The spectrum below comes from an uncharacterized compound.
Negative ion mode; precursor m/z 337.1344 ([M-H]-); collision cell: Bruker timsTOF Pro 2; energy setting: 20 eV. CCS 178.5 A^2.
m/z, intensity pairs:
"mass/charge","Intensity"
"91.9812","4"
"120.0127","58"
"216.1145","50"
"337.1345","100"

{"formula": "C15H22N4O3S", "groups": "amide, sulfonamide, piperidine, pyrazole", "smiles": "O=C(c1n[nH]c2c1CCC2)N1CCCC(N2CCCS2(=O)=O)C1"}
